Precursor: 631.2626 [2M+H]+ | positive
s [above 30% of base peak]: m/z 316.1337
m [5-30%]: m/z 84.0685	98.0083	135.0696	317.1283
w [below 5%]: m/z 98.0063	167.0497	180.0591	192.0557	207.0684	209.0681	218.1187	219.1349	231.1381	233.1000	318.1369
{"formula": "C14H17N7S", "precursor_ion": "C28H35N14S2+", "fragments": "316.1337 C14H18N7S+; 167.0497 C7H9N3S+; 98.0063 C4H4NS+; 84.0685 C4H8N2+", "smiles": "c1(C)nnc2ccc(N3CCN(Cc4cscn4)CC3)nn12", "instrument": "Bruker timsTOF Pro 2", "collision_energy": "60 eV", "ccs": "278.5"}
